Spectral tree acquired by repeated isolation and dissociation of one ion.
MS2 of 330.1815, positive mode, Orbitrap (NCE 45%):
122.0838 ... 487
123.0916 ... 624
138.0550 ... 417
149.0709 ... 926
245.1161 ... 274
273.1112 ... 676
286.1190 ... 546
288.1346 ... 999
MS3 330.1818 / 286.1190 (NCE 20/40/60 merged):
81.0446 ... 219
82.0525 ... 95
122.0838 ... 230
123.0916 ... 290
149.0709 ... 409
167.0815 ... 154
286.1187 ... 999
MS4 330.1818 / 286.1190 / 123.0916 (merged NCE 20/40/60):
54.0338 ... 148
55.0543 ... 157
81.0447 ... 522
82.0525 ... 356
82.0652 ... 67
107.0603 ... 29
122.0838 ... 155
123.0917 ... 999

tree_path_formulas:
C18H24N3O3+, minus C3H8 gives C15H16N3O3+, minus C8H5NO3 gives C7H11N2+
{"adduct": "[M+H]+", "formula": "C18H23N3O3", "smiles": "COc1ccc(NC(=O)c2cnc3n2CCCC3)cc1OC(C)C"}
